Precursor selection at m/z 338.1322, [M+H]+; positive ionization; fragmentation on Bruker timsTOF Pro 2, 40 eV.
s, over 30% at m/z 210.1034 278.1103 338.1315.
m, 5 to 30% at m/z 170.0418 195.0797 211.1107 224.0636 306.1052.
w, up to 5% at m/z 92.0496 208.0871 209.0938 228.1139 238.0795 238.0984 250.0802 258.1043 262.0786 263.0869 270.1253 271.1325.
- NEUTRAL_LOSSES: CH4O (methanol) to 306.1052; C4H8O2 (C4H8O2) to 250.0802
- Empirical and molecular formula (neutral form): C16H17F2N3O3
- Structure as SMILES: COC(=O)C1CCc2nnc(-c3cccc(OC(F)F)c3)n2CC1
